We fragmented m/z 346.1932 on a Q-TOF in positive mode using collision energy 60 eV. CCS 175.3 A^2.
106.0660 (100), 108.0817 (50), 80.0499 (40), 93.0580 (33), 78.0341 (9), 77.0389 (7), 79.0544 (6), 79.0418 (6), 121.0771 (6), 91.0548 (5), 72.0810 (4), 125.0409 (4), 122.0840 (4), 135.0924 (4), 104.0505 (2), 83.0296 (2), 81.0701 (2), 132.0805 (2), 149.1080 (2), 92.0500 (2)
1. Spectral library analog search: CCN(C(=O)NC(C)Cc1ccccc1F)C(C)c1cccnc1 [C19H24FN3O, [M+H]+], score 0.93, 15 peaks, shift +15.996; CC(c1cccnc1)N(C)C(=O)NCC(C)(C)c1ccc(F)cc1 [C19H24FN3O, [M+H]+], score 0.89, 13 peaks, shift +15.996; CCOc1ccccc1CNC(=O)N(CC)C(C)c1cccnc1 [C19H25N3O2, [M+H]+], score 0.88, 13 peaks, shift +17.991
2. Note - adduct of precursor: [M+H]+
3. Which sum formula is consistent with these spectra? C19H24FN3O2
4. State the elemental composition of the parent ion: C19H25FN3O2+
5. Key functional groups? urea; benzene ring; pyridine; aryl fluoride
6. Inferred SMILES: CCN(C(=O)NC(C)COc1ccccc1F)C(C)c1cccnc1
